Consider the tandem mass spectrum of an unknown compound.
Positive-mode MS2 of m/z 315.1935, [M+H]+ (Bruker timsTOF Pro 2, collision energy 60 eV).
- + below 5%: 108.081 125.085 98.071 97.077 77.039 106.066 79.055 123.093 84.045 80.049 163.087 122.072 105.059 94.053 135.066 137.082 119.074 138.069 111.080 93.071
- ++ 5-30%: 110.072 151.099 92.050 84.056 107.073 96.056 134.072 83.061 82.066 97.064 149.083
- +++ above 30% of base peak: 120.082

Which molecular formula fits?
C16H22N6O
Compound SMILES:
Cc1ccc(CCNC(=O)C2Cn3c(C)nnc3CN2C)nc1
